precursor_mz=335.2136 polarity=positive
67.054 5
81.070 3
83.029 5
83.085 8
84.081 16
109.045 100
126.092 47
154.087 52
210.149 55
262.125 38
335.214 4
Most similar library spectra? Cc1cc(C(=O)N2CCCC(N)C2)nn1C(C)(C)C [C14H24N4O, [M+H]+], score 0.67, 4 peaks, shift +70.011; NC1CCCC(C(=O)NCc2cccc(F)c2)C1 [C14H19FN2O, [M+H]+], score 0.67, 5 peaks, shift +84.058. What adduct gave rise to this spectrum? [M+H]+. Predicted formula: C19H27FN2O2. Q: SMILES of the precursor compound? CC(C)(C)NC(=O)CC1(C(=O)NCc2ccc(F)cc2)CCCC1. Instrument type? Bruker timsTOF Pro 2. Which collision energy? stepped 20/40/60 eV. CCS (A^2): 187.6.
